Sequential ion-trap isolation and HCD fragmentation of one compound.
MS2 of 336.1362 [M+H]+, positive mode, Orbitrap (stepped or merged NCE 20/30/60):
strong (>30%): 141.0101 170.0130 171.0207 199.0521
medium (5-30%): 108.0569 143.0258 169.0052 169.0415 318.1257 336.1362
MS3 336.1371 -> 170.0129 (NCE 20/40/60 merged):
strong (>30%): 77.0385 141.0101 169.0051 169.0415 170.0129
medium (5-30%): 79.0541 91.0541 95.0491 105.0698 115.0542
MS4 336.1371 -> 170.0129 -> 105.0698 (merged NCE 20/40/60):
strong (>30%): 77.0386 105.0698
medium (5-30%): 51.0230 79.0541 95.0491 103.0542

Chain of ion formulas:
C18H23ClNO3+ -(C10H16NO)-> C8H7ClO2+
Q: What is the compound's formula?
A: C18H22ClNO3
Q: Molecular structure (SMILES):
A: CCOc1c(CNCC(O)c2ccccc2)cc(Cl)cc1OC
